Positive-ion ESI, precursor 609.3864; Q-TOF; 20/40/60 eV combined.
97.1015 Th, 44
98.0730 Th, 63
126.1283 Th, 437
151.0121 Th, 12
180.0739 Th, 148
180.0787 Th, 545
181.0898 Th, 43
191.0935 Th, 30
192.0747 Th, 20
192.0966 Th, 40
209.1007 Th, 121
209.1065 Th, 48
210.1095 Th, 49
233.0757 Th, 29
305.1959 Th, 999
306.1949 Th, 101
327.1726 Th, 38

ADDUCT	[2M+H]+
NEUTRAL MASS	304.1899
FORMULA	C16H24N4O2
PRECURSOR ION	C32H49N8O4+
FRAGMENTS	305.1959 C16H25N4O2+; 180.0787 C8H10N3O2+; 126.1283 C8H16N+; 98.0730 C4H8N3+; 97.1015 C7H13+
SMILES	C1CCCCCC1N1CC(C(=O)Nc2cc(C)n[nH]2)CC1=O
